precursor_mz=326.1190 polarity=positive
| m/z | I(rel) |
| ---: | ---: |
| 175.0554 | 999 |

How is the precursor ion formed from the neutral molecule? [M+H]+
MONOISOTOPIC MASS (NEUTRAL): 325.1114
Candidate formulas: C19H16FNO3 (+0.9 ppm), C10H19N3O9 (-1.2 ppm), C15H15N7S (+2.3 ppm), C7H16F5N7S (+2.8 ppm), C14H20ClN5S (-3.3 ppm); 28 CHNOPSFCl formulas within 5 ppm
What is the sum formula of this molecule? C19H16FNO3
Note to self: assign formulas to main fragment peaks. 175.0554 C11H8FO+
Give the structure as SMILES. O=C(O)c1ccc(CNCc2ccc(-c3ccccc3F)o2)cc1
Identity: 4-[({[5-(2-fluorophenyl)furan-2-yl]methyl}amino)methyl]benzoic acid
Which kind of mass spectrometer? Orbitrap ID-X
Energy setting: 20% (normalized)
